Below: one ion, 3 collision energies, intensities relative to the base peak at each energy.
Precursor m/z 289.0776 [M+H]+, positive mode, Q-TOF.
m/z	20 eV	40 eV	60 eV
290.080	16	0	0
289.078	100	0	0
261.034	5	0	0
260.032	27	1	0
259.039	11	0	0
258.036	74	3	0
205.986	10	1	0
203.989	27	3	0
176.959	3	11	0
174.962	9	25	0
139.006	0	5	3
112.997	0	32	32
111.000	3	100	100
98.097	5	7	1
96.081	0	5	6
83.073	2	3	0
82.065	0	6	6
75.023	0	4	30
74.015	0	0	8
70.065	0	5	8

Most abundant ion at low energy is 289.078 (C12H18ClN2O2S+); at high energy it is 111.000 (C6H4Cl+).
Identify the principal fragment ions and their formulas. 258.036 C11H13ClNO2S+; 203.989 C7H7ClNO2S+; 174.962 C6H4ClO2S+; 111.000 C6H4Cl+; 75.023 C6H3+. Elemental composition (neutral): C12H17ClN2O2S. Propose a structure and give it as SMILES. c1ccc(S(=O)(=O)N2CCCC2CNC)cc1Cl. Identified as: {[1-(3-chlorobenzenesulfonyl)pyrrolidin-2-yl]methyl}(methyl)amine.
